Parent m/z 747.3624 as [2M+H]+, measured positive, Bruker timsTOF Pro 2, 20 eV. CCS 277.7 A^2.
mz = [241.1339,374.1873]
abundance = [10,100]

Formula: C23H23N3O2
Rdbe: 14
Smiles: C1CN(C(=O)c2ccc3ccccc3c2)CCN1C(=O)NCc1ccccc1
